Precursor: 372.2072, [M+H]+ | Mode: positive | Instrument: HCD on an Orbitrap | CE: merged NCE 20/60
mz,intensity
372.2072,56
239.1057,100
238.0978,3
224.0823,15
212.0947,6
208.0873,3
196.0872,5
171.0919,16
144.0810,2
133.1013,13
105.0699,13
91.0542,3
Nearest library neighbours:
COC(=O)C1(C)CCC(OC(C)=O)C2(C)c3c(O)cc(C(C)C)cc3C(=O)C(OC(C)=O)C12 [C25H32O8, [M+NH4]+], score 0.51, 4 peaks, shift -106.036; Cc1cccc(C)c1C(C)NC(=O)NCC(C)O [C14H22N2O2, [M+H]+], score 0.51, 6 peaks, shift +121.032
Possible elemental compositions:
C24H25N3O (+0.4 ppm), C16H26F5N3O (+0.9 ppm), C14H26FN9S (-4.5 ppm), C12H29N5O8 (-4.6 ppm); 26 CHNOPSFCl formulas within 5 ppm
Proposed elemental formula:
C24H25N3O
Likely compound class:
Organoheterocyclic compounds > Benzimidazoles > Phenylbenzimidazoles
What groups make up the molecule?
methoxy; aniline nitrogen; benzene ring; imidazole
What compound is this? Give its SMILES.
COc1ccc(-n2cnc3cc(NCc4ccc(C(C)C)cc4)ccc32)cc1
